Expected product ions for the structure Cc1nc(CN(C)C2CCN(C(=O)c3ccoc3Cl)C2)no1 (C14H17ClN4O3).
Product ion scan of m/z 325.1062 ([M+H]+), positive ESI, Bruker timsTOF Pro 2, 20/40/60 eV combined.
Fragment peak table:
dominant: [128.974 241.074]
intermediate: [72.984 86.963 111.092 198.028]
minor: [83.061 97.076 100.979 196.016 325.107]
CCS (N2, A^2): 169.0
